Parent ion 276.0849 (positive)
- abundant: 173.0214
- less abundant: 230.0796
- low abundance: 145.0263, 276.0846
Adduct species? [M+H]+
Formulas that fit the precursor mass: C12H12F3NO3 (+2.5 ppm), C10H9F4N5 (-6.5 ppm), C8H19FNO4PS (+7.2 ppm); 31 CHNOPSFCl formulas within 10 ppm
Which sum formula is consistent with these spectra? C12H12F3NO3
Major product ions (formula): 230.0796 C11H11F3NO+; 173.0214 C8H4F3O+
Compound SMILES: C(F)(F)(F)c1ccc(C(=O)N(C)C(C)C(=O)O)cc1
Instrument: Bruker timsTOF Pro 2
CE: 20 eV
